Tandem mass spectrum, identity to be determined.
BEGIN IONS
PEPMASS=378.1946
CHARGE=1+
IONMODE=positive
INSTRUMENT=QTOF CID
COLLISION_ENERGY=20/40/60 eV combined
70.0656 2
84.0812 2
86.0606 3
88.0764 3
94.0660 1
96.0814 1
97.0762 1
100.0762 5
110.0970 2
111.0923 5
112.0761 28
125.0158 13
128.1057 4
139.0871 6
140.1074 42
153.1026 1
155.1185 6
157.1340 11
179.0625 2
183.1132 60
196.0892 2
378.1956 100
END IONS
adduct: [M+H]+
formula: C20H28ClN3O2
smiles: O=C(NCC1(c2ccc(Cl)cc2)CCC1)NCC1(N2CCOCC2)CC1
